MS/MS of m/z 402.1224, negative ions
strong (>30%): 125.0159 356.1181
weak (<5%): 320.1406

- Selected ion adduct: [M+HCOO]-
- Top-ranked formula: C19H20ClN3O2
- Neutral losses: CH2O2 (formic acid from the adduct) to 356.1181
- Annotated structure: CN1C(=O)CC(CNC(=O)Cc2ccccc2Cl)C1c1cccnc1
- MS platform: Bruker timsTOF Pro 2
- CE: stepped 20/40/60 eV
- CCS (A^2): 191.9
